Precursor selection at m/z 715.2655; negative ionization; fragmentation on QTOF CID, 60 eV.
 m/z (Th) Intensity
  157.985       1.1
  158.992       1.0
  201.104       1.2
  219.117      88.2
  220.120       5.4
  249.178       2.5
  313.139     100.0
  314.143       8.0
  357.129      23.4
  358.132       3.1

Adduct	[2M-H]-
Formula	C16H23FN2O4S
Fragments	313.139 C15H22FN2O2S-, 219.117 C9H19N2O2S-
Smiles	CC1(C)CCCN(CCNS(=O)(=O)c2cc(F)cc(C(=O)O)c2)C1
